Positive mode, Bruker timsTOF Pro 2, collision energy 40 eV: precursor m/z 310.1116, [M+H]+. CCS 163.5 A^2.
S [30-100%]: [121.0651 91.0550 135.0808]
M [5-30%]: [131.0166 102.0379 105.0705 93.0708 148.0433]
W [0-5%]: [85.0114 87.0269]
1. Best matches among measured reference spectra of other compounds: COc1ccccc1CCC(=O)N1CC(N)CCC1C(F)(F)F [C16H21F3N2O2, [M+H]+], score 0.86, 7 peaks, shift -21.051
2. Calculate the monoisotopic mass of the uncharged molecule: 309.1035
3. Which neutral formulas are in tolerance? C15H19NO4S (+2.7 ppm), C8H14ClF2N9 (+4.7 ppm), C15H16FNO5 (+9.9 ppm); 42 CHNOPSFCl formulas within 10 ppm
4. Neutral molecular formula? C15H19NO4S
5. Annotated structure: COc1ccccc1CCC(=O)NC1(C(=O)O)CCSC1
6. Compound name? 3-[3-(2-methoxyphenyl)propanamido]thiolane-3-carboxylic acid
